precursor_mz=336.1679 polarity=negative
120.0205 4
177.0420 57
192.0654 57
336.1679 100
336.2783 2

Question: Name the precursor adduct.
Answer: [M-H]-
Question: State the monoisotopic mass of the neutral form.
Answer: 337.1750
Question: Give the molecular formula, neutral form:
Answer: C15H23N5O4
Question: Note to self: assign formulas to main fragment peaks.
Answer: 177.0420 C7H5N4O2-
Question: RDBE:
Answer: 7
Question: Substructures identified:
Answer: methoxy, tertiary amine, pyrrolidine, imidazole, pyrimidine
Question: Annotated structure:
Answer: COCC1CC(OC)CN1Cc1nc2c(=O)n(C)c(=O)n(C)c2[nH]1
Question: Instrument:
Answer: Bruker timsTOF Pro 2
Question: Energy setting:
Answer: 20/40/60 eV combined
Question: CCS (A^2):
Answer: 181.8
